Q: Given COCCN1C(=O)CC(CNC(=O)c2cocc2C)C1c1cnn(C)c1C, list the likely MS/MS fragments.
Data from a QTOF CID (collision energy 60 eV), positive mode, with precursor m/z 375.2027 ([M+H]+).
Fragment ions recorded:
    97.0777:15 "C5H9N2+"
    105.0467:25 "C6H5N2+"
    110.0331:12
    110.0610:15 "C6H8NO+"
    116.0492:12 "C8H6N+"
    118.0528:15 "C7H6N2+"
    118.0596:15
    123.0641:18
    132.0805:15 "C9H10N+"
    135.0926:30 "C8H11N2+"
    147.0931:100 "C9H11N2+"
    163.0873:12 "C9H11N2O+"
